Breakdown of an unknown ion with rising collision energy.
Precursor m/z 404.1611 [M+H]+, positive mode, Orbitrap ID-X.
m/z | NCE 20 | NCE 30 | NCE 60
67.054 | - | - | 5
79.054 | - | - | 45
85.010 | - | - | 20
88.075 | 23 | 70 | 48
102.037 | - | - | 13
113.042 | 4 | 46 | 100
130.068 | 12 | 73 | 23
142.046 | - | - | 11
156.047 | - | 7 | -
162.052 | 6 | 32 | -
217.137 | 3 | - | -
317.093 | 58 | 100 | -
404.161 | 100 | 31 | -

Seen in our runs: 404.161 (C18H25F3N3O2S+) tops the low-energy scan, 113.042 (C6H9S+) tops the high-energy scan.
FRAGMENTS	317.093 C14H16F3N2OS+, 162.052 C7H7F3N+, 142.046 C7H6F2N+, 130.068 C6H12NS+, 113.042 C6H9S+, 88.075 C4H10NO+, 85.010 C4H5S+, 79.054 C6H7+
FORMULA	C18H24F3N3O2S
SMILES	C1CSCCC1(CNC(=O)Nc1ccccc1C(F)(F)F)N1CCOCC1
